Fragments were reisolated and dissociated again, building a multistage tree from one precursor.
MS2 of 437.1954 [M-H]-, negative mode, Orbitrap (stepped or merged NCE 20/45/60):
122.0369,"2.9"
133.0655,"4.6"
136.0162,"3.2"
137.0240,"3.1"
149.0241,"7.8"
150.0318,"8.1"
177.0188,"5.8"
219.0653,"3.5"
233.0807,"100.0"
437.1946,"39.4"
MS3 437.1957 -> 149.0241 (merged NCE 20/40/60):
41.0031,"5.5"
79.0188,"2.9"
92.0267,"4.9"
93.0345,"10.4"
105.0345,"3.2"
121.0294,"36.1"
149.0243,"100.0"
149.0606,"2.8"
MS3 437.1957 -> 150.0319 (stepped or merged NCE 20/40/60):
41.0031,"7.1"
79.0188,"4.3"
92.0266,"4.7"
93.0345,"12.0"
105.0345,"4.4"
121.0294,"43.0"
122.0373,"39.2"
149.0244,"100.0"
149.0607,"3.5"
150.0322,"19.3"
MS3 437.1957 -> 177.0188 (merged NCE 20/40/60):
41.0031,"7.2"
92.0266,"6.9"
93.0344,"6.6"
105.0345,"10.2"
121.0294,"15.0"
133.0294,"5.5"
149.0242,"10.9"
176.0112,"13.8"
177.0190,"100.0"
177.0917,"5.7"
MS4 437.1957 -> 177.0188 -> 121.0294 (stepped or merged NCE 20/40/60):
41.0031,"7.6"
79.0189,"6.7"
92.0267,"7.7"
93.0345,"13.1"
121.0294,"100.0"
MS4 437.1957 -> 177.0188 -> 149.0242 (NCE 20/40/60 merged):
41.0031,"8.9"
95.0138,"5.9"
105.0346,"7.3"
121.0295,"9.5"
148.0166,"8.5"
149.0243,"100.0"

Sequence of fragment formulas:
C26H29O6- -(C18H24O3)-> C8H5O3-
C26H29O6- -(C18H23O3)-> C8H6O3-
C26H29O6- -(C17H24O2)-> C9H5O4- -(C2O2)-> C7H5O2-
C26H29O6- -(C17H24O2)-> C9H5O4- -(CO)-> C8H5O3-
Formula: C26H30O6
Name: Tomentosanol A
Smiles: C=CC(C)(C)c1cc(C2COc3cc(O)c(CC=C(C)C)c(O)c3C2=O)c(OC)cc1O
